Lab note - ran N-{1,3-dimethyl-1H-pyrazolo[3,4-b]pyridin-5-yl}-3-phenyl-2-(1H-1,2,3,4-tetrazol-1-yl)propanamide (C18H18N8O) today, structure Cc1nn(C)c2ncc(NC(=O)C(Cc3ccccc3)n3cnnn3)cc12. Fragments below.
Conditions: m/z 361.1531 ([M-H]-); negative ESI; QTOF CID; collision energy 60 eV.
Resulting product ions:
Strong [over 30%]: 186.0790 [C9H8N5-]; 171.0554; 146.0599 [C9H8NO-]; 105.0331; 69.0210 [CHN4-] | Medium [5 to 30%]: 275.0946 [C16H11N4O-]; 185.0829 [C10H9N4-]; 185.0466; 173.0465 [C8H5N4O-]; 161.0832 [C8H9N4-]; 120.0573 | Weak [up to 5%]: 170.0605; 169.0517 [C9H5N4-]
CCS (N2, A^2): 189.9
